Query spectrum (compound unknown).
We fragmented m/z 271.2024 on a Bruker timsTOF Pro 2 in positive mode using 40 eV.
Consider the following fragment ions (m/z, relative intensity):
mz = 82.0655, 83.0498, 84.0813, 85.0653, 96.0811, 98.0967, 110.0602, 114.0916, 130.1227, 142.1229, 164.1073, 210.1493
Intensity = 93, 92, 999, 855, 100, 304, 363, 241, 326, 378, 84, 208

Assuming [M+H]+, subtracting the adduct gives 271.2024 - 1.0073 = 270.1951 Da for the neutral.
Accurate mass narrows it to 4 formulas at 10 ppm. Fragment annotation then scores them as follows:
C14H26N2O3 +2.9 ppm, 96%
C12H23FN6 -6.3 ppm, 37%
C14H26F4 -7.2 ppm, 0%
C7H23FN8O2 +8.6 ppm, 15%
No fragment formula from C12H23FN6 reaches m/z 210.1493, yet C14H26N2O3 explains it as C12H20NO2+.
Formula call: C14H26N2O3 | +2.9 ppm | RDBE 3
Formulas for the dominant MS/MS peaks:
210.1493 C12H20NO2+, loss of C2H7NO
142.1229 C8H16NO+, loss of C6H11NO2
130.1227 C7H16NO+, loss of C7H11NO2
114.0916 C6H12NO+, loss of C8H15NO2
110.0602 C6H8NO+, loss of C8H19NO2
98.0967 C6H12N+, loss of C8H15NO3
96.0811 C6H10N+, loss of C8H17NO3
85.0653 C5H9O+, loss of C9H18N2O2
84.0813 C5H10N+, loss of C9H17NO3; tetrahydropyridinium (piperidine type)
These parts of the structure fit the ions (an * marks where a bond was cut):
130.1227 *N1CCCC(OCC)C1
114.0916 *C1(OC)CCNCC1
So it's CCOC1CCCN(C(=O)C2(OC)CCNCC2)C1, which fits C14H26N2O3.
